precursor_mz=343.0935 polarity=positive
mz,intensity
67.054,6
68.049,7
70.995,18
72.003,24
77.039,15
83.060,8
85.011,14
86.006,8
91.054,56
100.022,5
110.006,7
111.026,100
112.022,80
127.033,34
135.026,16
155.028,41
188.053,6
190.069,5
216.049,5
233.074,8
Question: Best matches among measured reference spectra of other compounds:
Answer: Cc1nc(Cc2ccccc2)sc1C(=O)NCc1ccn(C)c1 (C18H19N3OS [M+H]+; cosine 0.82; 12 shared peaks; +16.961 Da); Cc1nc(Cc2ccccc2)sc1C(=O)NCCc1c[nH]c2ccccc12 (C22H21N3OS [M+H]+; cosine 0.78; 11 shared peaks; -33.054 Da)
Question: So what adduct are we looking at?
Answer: [M+H]+
Question: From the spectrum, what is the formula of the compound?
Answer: C18H18N2OS2
Question: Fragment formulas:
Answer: 233.074 C12H13N2OS+; 155.028 C6H7N2OS+; 127.033 C5H7N2S+; 112.022 C5H6NS+; 111.026 C6H7S+; 91.054 C7H7+; 85.011 C4H5S+; 77.039 C6H5+
Question: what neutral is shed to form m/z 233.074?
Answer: C6H6S
Question: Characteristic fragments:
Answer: 91.054 = benzyl/tropylium; 77.039 = phenyl
Question: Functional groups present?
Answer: amide; benzene ring; thiophene; thiazole
Question: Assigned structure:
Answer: Cc1ccsc1CNC(=O)c1sc(Cc2ccccc2)nc1C
Question: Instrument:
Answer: Bruker timsTOF Pro 2
Question: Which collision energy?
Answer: 60 eV
Question: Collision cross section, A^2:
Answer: 187.4
